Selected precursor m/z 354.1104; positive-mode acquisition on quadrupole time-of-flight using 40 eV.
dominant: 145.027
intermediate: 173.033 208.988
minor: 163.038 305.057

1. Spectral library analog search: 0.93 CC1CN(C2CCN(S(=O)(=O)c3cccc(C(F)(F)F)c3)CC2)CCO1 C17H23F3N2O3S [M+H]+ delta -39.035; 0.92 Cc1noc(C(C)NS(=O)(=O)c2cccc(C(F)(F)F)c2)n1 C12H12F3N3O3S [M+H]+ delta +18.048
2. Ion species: [M+NH4]+
3. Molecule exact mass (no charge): 336.0755
4. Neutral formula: C13H15F3N2O3S
5. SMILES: COCCN(CCC#N)S(=O)(=O)c1cccc(C(F)(F)F)c1
